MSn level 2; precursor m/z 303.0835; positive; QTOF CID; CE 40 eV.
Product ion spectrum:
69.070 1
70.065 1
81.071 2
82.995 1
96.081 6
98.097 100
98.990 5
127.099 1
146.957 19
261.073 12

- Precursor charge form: [M+H]+
- What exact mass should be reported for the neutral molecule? 302.0759
- What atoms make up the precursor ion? C12H19N2O3S2+
- Formula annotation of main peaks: 261.073 C10H17N2O2S2+, 146.957 C4H3O2S2+, 98.097 C6H12N+, 96.081 C6H10N+
- Any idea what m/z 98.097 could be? C6H12N+
- Determine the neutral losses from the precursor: C2H2O (ketene) to 261.073
- Best-fit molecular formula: C12H18N2O3S2
- Determine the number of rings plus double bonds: 5
- Detected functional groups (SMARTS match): amide, sulfonamide, piperidine, thiophene
- Report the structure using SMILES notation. C1CN(C(C)=O)CCC1CNS(=O)(=O)c1cccs1
- Name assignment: N-[(1-acetylpiperidin-4-yl)methyl]thiophene-2-sulfonamide
